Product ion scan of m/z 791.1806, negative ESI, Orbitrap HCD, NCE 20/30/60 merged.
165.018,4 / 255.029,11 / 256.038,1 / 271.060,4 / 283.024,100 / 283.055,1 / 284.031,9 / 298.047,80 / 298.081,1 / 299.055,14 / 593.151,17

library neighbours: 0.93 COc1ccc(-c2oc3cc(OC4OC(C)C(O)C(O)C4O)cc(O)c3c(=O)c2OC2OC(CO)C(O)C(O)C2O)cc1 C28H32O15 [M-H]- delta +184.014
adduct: [M+Cl]-
formula: C33H40O20
fragments: 593.151 C27H29O15-
class: Flavonoids
np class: Shikimates and Phenylpropanoids; Flavonoids
groups: phenol, alcohol, methoxy, glycoside, benzene ring
smiles: COc1cc(O)c2c(=O)c(OC3OC(CO)C(O)C(O)C3OC3OCC(O)(CO)C3O)c(-c3ccc(OC4OC(CO)C(O)C(O)C4O)cc3)oc2c1
name: Complanatoside b
reported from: Astragalus complanatus
